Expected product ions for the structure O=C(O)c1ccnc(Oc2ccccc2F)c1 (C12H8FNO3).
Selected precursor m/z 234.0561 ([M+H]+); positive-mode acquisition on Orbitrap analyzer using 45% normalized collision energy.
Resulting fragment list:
(66.0337,67) <C4H4N+>, (94.0286,7) <C5H4NO+>, (104.0129,9) <C6H2NO+>, (122.0235,12) <C6H4NO2+>, (122.0399,7), (140.0341,100) <C6H6NO3+>, (141.0571,8) <C10H7N+>, (170.0600,11) <C11H8NO+>, (186.0549,11) <C11H8NO2+>, (188.0505,10) <C11H7FNO+>, (206.0612,9) <C11H9FNO2+>, (234.0559,44) <C12H9FNO3+>
